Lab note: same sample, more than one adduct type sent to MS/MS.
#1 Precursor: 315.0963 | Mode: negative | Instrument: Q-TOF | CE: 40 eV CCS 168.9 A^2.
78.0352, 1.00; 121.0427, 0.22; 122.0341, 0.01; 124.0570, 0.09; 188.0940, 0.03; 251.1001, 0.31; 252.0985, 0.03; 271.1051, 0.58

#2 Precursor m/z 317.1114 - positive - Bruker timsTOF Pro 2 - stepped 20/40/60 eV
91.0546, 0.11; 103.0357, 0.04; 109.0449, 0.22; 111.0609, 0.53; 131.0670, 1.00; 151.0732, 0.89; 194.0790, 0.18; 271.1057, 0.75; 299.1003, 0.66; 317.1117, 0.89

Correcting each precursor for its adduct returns 316.1036 from 315.0963 as [M-H]-; 316.1041 from 317.1114 as [M+H]+.
formula: C14H15F3N2O3
fragments: from the [M+H]+ precursor, 299.1003 C14H14F3N2O2+, 271.1057 C13H14F3N2O+, 151.0732 C7H10F3+, 131.0670 C7H9F2+, 111.0609 C7H8F+
smiles: O=C(NC1CCCC(C(F)(F)F)C1)c1ccc(C(=O)O)nc1
